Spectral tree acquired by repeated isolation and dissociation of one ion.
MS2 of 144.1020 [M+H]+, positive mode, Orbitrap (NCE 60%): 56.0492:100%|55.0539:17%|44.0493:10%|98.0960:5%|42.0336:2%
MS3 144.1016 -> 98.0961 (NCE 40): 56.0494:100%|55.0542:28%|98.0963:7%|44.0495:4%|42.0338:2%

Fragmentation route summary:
C7H14NO2+ -(CH2O2)-> C6H12N+
{"formula": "C7H13NO2", "smiles": "CC1CN(C(C)C(=O)O)C1"}
